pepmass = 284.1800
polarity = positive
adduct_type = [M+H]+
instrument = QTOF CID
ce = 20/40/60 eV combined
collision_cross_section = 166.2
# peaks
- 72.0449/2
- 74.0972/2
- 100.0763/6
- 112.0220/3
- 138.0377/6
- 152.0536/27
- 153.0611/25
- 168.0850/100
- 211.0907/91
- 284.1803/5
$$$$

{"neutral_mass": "283.1718", "precursor_ion": "C14H26N3OS+", "fragments": "211.0907 C10H15N2OS+, 168.0850 C9H14NS+, 152.0536 C8H10NS+", "neutral_losses": "C4H11N (diethylamine) to 211.0907", "formula": "C14H25N3OS", "rdbe": "4", "groups": "urea, thiazole", "smiles": "CCN(CC)C(=O)NC(C)c1nc(C(C)(C)C)cs1"}
